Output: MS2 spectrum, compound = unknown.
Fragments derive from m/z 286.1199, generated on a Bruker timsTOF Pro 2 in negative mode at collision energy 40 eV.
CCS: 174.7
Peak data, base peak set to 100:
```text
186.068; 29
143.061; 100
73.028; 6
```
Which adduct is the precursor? [M-H]-. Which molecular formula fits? C15H17N3O3. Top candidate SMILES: c1cc(C(=O)NC(C)C(C)C(=O)O)ccc1-n1ccnc1.
